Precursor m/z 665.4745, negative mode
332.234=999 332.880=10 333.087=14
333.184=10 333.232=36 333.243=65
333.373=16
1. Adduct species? [2M-H]-
2. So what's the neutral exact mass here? 333.2416
3. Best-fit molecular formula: C19H31N3O2
4. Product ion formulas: 332.234 C19H30N3O2-
5. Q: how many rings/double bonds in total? 6
6. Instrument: Bruker timsTOF Pro 2
7. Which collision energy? 60 eV
8. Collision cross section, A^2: 274.4
